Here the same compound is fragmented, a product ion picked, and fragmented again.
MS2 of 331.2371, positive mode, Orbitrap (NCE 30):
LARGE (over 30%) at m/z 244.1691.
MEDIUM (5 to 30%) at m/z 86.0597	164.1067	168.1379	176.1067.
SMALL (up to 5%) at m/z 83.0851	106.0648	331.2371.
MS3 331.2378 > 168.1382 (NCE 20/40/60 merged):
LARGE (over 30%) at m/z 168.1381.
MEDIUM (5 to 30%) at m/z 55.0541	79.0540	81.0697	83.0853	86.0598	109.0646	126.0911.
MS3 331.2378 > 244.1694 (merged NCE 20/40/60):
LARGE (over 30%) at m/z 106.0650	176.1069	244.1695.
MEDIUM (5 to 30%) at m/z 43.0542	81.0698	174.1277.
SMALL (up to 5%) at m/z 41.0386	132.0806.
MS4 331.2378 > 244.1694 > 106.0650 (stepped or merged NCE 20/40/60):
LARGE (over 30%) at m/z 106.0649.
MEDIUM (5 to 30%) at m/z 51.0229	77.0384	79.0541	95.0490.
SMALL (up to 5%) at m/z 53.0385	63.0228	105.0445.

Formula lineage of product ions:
C20H31N2O2+ -(C10H13NO)-> C10H18NO+
C20H31N2O2+ -(C4H9NO)-> C16H22NO+ -(C9H14O)-> C7H8N+
Adduct: [M+H]+
Formula: C20H30N2O2
Smiles: CC(C)NC(=O)C1(c2ccc(NC(=O)C(C)C)cc2)CCCCC1
